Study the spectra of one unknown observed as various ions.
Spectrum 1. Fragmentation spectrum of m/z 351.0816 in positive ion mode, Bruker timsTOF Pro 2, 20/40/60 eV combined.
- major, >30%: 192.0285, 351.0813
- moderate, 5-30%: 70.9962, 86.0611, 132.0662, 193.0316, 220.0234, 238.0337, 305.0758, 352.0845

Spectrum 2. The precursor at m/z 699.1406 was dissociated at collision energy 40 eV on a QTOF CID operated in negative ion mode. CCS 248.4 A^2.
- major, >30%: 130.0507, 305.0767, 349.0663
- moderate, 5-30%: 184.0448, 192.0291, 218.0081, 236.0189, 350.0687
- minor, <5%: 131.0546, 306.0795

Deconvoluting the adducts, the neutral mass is 350.0743 from 351.0816 as [M+H]+; 350.0739 from 699.1406 as [2M-H]-.
Molecular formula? C16H15FN2O4S. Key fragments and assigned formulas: from the [2M-H]- precursor, 349.0663 C16H14FN2O4S-; 305.0767 C15H14FN2O2S-; 218.0081 C11H5FNOS-; 192.0291 C10H7FNS-. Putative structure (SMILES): O=C(O)C1COCCN1C(=O)Cc1csc(-c2cccc(F)c2)n1.
